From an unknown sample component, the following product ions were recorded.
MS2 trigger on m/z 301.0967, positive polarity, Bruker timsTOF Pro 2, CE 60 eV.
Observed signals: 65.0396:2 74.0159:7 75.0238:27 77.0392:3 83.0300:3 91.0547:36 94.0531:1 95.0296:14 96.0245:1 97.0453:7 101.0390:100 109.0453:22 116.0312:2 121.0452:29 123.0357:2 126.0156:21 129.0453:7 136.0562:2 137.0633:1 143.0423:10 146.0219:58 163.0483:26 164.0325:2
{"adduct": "[M+H]+", "formula": "C14H12F4N2O", "smiles": "OCC(Nc1ccc(C(F)(F)F)cn1)c1cccc(F)c1"}
